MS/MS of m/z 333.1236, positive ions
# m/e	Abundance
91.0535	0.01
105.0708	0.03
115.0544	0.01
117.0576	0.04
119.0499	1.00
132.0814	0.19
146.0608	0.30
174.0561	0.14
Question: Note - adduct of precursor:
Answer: [M+H-NH3]+
Question: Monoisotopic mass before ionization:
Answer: 349.1426
Question: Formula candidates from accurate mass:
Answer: C20H19N3O3 (+0.7 ppm), C18H24NO4P (-4.1 ppm), C12H26ClF2N3O2S (+7.6 ppm), C10H22F3N5O3S (+9.5 ppm); 65 CHNOPSFCl formulas within 10 ppm
Question: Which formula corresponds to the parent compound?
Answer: C20H19N3O3
Question: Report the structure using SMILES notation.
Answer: c1c(OC)ccc2cc(C(=O)N3CCc4ccccc4C3C(N)=O)[nH]c12
Question: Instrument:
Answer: Bruker timsTOF Pro 2
Question: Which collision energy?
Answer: 60 eV
Question: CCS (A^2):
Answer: 178.7
